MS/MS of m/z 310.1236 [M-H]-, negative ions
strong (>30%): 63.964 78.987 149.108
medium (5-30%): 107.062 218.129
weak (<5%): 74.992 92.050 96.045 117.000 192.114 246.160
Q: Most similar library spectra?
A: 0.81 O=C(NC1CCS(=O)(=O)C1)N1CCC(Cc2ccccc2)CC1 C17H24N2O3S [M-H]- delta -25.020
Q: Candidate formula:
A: C14H21N3O3S
Q: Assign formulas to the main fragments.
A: 149.108 C9H13N2-; 78.987 CH3O2S-; 63.964 O2S-
Q: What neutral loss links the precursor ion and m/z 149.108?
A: C5H7NO3S
Q: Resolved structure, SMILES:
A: CCCn1ncc(C(=O)NC2CCS(=O)(=O)C2)c1C1CC1
Q: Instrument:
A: Bruker timsTOF Pro 2
Q: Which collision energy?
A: 40 eV
Q: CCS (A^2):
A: 177.8
